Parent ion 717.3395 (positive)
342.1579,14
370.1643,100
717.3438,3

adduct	[2M+Na]+
neutral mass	347.1746
formula	C20H21N5O
rdbe	13
groups	amide, benzene ring
smiles	O=C(Cc1ccc(-n2cnnn2)cc1)N(c1ccccc1)C1CCCC1
instrument	Bruker timsTOF Pro 2
collision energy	20 eV
ccs	265.3
